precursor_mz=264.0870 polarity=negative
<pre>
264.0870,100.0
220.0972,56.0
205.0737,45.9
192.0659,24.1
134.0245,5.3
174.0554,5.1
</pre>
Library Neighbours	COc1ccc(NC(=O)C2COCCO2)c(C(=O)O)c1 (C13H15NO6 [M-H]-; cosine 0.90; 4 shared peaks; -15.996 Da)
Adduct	[M-H]-
Candidate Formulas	C7H16N5O4P (+1.1 ppm), C11H17F2NO2S (-2.0 ppm), C8H15F4NO4 (+2.1 ppm), C13H15NO5 (-2.8 ppm), C9H11F4N5 (-2.9 ppm); 7 CHNOPSFCl formulas within 5 ppm
Formula	C13H15NO5
Smiles	C1COC(C(=O)Nc2ccc(OC)cc2C(=O)O)C1
Name	5-methoxy-2-[(2S)-oxolane-2-amido]benzoic acid
Instrument	Orbitrap ID-X
Collision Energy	NCE 20%
